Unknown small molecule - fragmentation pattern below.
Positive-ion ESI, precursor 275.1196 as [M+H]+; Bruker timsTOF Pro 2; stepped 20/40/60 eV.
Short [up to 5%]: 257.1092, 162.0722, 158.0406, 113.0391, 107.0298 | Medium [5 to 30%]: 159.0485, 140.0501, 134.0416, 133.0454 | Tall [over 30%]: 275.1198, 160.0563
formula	C15H15FN2O2
smiles	O=C(O)C1CCN(Cc2cc(F)cc3cccnc23)C1
